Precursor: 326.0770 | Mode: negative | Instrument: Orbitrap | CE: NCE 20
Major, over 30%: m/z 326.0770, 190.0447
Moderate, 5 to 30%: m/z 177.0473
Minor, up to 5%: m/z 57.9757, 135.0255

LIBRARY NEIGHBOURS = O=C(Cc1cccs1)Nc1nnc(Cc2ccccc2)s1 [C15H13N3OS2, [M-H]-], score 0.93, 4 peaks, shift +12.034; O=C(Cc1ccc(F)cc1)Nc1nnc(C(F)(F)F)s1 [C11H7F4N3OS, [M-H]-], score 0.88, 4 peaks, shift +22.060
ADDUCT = [M-H]-
NEUTRAL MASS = 327.0842
FORMULA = C17H14FN3OS
RDBE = 12
NAME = 2-(4-fluorophenyl)-N-[5-(2-methylphenyl)-1,3,4-thiadiazol-2-yl]acetamide
SMILES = Cc1ccccc1-c1nnc(NC(=O)Cc2ccc(F)cc2)s1
